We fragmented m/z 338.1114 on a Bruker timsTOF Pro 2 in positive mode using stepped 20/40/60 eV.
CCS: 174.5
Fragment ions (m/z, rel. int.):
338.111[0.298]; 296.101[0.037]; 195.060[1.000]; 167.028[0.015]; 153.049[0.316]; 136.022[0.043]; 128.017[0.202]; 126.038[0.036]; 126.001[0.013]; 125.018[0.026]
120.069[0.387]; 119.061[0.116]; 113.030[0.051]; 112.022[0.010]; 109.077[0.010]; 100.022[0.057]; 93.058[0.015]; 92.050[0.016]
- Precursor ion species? [M+H]+
- Uncharged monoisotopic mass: 337.1031
- Precursor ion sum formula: C14H20N5OS2+
- Can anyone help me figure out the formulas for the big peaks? 296.101 C12H18N5S2+, 195.060 C9H11N2OS+, 153.049 C7H9N2S+, 136.022 C7H6NS+, 100.022 C4H6NS+
- Give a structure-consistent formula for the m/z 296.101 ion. C12H18N5S2+
- Loss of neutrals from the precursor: C2H2O (ketene) to 296.101
- Top-ranked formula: C14H19N5OS2
- From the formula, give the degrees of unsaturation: 8
- Annotated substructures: amide, thioether, thiazole
- Structure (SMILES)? CC(=O)N(c1nc(CSc2nncn2C(C)C)cs1)C1CC1
